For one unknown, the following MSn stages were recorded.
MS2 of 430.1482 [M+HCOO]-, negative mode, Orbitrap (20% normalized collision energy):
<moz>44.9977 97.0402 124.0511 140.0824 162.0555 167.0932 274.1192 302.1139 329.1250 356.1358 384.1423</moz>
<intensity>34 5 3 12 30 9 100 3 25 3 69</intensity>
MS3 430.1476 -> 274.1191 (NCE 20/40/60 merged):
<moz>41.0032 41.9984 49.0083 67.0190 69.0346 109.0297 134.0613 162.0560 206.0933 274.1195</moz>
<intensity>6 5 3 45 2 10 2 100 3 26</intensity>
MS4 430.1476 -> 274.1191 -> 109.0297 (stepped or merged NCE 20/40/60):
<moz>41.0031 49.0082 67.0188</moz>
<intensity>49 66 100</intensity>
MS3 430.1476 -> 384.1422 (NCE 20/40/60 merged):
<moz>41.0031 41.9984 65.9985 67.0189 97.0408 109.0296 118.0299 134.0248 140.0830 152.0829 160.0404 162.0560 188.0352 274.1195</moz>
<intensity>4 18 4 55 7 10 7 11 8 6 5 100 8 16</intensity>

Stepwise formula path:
C18H20N7O6- -(C4H4N4O3)-> C14H16N3O3- -(C8H11N3O)-> C6H5O2-
C18H20N7O6- -(CH2O2)-> C17H18N7O4-
{"formula": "C17H19N7O4", "smiles": "Cc1oc(-c2ccco2)nc1CC(=O)N1CCN(C(=O)Cn2cnnn2)CC1"}
